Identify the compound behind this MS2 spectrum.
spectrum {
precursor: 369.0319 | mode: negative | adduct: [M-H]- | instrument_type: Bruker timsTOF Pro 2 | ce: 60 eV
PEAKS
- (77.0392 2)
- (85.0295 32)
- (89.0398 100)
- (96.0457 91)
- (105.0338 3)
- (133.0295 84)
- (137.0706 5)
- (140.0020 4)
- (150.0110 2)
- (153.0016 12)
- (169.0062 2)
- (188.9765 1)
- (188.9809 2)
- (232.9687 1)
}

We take [M-H]-, so the intact neutral weighs 369.0319 + 1.0073 = 370.0392 Da.
formula_candidates=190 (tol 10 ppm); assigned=C15H15ClN2O5S; error=+0.4 ppm; rdbe=9
Main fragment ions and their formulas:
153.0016 C7H5O2S-, loss of C8H9ClN2O3
137.0706 C7H9N2O-, loss of C8H5ClO4S
133.0295 C8H5O2-, loss of C7H9ClN2O3S
96.0457 C5H6NO-, loss of C10H8ClNO4S
89.0398 C7H5-, loss of C8H9ClN2O5S
Structural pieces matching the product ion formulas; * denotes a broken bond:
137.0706 *Nc1c(C)noc1C1CC1
133.0295 *c1cc(*)c(C)c(C(=O)O)c1
The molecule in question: 5-chloro-3-[(5-cyclopropyl-3-methyl-1,2-oxazol-4-yl)sulfamoyl]-2-methylbenzoic acid (C15H15ClN2O5S), SMILES Cc1noc(C2CC2)c1NS(=O)(=O)c1cc(Cl)cc(C(=O)O)c1C.
